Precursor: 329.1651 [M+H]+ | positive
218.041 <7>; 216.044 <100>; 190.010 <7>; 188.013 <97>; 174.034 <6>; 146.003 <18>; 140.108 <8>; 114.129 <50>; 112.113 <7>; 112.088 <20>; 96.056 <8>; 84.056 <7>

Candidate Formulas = C19H21FN2O2 (-2.7 ppm), C14H24N4O3S (+2.8 ppm), C10H24N4O8 (-4.8 ppm), C15H17FN8 (+5.5 ppm), C14H24F4N2S (-5.5 ppm); 41 CHNOPSFCl formulas within 10 ppm
Formula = C14H24N4O3S
Fragments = 216.044 C7H10N3O3S+; 146.003 C3H4N3O2S+; 140.108 C8H14NO+; 114.129 C7H16N+; 112.113 C7H14N+; 112.088 C5H10N3+; 96.056 C4H6N3+; 84.056 C3H6N3+
Name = 1-(2,6-dimethylpiperidin-1-yl)-2-[(4-ethyl-5-methyl-4H-1,2,4-triazol-3-yl)sulfonyl]ethan-1-one
Smiles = c1(S(=O)(=O)CC(=O)N2C(C)CCCC2C)nnc(C)n1CC
Instrument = Bruker timsTOF Pro 2
Collision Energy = 40 eV
Ccs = 174.7
